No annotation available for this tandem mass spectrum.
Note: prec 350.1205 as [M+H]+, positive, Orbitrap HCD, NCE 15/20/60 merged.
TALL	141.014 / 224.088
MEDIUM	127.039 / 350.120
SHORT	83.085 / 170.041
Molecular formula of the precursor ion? C18H18F2NO4+. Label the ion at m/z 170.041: C8H6F2NO+. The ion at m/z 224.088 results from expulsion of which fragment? C6H6O3. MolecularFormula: C18H17F2NO4. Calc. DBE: 10. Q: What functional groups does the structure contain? amide; benzene ring; piperidine; aryl fluoride. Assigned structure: Cc1cc(OC2CCN(C(=O)c3c(F)cccc3F)CC2)cc(=O)o1.
